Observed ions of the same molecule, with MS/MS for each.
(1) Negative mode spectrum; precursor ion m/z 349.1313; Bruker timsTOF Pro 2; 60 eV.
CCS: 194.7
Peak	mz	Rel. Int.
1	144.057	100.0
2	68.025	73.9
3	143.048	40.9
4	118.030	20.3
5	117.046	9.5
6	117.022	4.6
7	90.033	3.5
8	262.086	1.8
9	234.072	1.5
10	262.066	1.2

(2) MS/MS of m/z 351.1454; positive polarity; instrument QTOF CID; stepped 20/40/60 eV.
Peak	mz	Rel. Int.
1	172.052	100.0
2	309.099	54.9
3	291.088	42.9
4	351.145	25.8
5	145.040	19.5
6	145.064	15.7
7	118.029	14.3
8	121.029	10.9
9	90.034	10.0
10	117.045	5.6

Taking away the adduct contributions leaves 350.1386 from 349.1313 as [M-H]-, 350.1381 from 351.1454 as [M+H]+.
- Which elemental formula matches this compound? C19H18N4O3
- What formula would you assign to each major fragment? from the [M-H]- precursor, 144.057 C8H6N3-, 143.048 C10H7O-, 118.030 C7H4NO-, 90.033 C6H4N-, 68.025 C2H2N3-
- Compound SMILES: CCCOC(=O)c1ccc(NC(=O)c2ccc(-n3cncn3)cc2)cc1
